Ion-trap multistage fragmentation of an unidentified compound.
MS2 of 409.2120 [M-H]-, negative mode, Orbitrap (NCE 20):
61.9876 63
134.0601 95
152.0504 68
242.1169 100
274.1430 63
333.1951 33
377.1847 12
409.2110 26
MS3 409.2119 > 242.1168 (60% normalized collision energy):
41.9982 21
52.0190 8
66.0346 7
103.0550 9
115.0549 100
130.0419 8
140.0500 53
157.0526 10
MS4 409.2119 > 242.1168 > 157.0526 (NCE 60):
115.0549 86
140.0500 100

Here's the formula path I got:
C24H29N2O4- -(C9H13NO2)-> C15H16NO2- -(C5H9O)-> C10H7NO-
{"formula": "C24H30N2O4", "smiles": "C(=O)(OC)C(CC(C)C)NC(=O)C(Cc1ccccc1)NC(=O)c1ccc(C)cc1"}
